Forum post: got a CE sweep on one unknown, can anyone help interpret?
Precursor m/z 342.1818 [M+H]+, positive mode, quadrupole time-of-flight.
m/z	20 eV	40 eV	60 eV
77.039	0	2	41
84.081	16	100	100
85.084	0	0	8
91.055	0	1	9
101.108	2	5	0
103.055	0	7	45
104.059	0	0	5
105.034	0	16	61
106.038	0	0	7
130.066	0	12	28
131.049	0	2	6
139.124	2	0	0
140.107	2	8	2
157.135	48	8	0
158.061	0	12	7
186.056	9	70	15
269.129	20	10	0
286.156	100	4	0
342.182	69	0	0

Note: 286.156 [C16H20N3O2+] is the top peak at low CE, replaced by 84.081 [C5H10N+] once the energy is high.
MS2 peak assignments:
286.156 C16H20N3O2+, 269.129 C16H17N2O2+, 186.056 C11H8NO2+, 158.061 C10H8NO+, 157.135 C8H17N2O+, 130.066 C9H8N+, 105.034 C7H5O+, 84.081 C5H10N+
Which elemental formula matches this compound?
C19H23N3O3
Connectivity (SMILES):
CCC(=O)NC1CCCN(C(=O)Cc2cc(-c3ccccc3)on2)C1
